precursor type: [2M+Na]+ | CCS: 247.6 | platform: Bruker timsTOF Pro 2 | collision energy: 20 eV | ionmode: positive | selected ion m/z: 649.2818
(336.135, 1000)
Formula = C15H16FN7
Fragments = 336.135 C15H16FN7Na+
